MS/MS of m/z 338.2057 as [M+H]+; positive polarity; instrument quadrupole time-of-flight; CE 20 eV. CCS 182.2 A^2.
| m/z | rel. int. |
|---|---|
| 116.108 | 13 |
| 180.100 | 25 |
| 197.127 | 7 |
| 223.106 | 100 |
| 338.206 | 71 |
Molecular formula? C15H26F3N3O2
Any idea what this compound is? 3-[(1r,4r)-4-hydroxycyclohexyl]-1-{[1-(2,2,2-trifluoroethyl)piperidin-4-yl]methyl}urea
Propose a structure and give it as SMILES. O=C(NCC1CCN(CC(F)(F)F)CC1)NC1CCC(O)CC1
